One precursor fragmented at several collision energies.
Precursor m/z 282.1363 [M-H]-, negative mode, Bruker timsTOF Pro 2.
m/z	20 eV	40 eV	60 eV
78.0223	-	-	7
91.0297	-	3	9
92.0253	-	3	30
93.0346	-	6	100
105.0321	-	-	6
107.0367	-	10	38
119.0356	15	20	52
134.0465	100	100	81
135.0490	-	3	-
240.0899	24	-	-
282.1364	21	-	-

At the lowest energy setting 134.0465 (C5H4N5-) is the base peak; at the highest, 93.0346 (C6H5O-) is.
1. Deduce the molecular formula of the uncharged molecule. C15H17N5O
2. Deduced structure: CC(C)Oc1ccccc1CNc1ccc2nncn2n1
3. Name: N-{[2-(propan-2-yloxy)phenyl]methyl}-[1,2,4]triazolo[4,3-b]pyridazin-6-amine
